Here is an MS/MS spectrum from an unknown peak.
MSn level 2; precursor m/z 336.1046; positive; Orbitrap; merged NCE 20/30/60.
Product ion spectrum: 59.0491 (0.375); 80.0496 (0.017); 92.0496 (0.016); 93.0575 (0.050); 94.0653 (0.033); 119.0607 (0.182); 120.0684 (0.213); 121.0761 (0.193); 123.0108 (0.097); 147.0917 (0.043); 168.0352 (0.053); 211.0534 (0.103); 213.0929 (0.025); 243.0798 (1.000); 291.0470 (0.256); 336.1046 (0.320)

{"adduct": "[M+H]+", "formula": "C12H21N3O4S2", "smiles": "CN=S(=O)(c1ccc(NS(=O)(=O)CCOC)cc1)N(C)C"}
